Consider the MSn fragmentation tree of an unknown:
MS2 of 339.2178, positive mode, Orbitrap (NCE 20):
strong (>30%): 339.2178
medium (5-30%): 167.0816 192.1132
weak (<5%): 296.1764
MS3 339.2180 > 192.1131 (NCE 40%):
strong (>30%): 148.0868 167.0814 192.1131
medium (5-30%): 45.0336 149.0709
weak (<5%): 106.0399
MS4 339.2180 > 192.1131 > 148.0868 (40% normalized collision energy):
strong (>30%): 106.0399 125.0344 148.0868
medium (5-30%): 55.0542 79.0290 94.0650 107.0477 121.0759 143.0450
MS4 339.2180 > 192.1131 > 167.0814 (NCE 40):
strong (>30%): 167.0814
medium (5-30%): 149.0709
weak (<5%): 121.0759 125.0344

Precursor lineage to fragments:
C20H27N4O+ -(C10H13N)-> C10H14N3O+ -(C2H4O)-> C8H10N3+
ADDUCT	[M+H]+
FORMULA	C20H26N4O
NAME	1-(2,3-DIMETHYLPHENYL)-4-{5H,6H,7H,8H-IMIDAZO[1,2-A]PYRIDINE-2-CARBONYL}PIPERAZINE
SMILES	C1CN(C(=O)c2cn3c(n2)CCCC3)CCN1c1cccc(C)c1C
